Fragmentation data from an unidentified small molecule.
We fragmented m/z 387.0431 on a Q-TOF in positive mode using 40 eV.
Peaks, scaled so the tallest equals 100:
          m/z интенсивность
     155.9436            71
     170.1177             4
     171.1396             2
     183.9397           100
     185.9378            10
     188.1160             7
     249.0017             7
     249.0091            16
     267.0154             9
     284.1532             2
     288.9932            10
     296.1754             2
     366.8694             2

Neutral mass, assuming [M+Na]+: 387.0431 - 22.9892 = 364.0539 Da.
The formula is C15H17BrN4O2 (+1.1 ppm, RDBE 9).
Major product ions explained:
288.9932 C11H11BrN2NaO+, loss of C4H6N2O
249.0017 C11H10BrN2+, loss of C4H7N2NaO2
188.1160 C9H15N3Na+, loss of C6H2BrNO2
183.9397 C6H3BrNO+, loss of C9H14N3NaO
155.9436 C5H3BrN+, loss of C10H14N3NaO2
Interpreted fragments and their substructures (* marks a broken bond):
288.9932 *C1(NC(=O)c2ccc(Br)cn2)CCCC1
183.9397 *C(=O)c1ccc(Br)cn1
155.9436 *c1ccc(Br)cn1
Note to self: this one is CCc1nc(C2(NC(=O)c3ccc(Br)cn3)CCCC2)no1, C15H17BrN4O2.
